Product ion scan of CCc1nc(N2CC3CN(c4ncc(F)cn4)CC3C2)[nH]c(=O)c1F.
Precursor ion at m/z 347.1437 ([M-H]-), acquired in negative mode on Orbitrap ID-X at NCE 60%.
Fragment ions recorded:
m/z	RA (%)	annotation
347.143	100	C16H17F2N6O-
152.062	96
67.030	52
194.073	43
182.073	40
220.088	32
41.998	22	CNO-
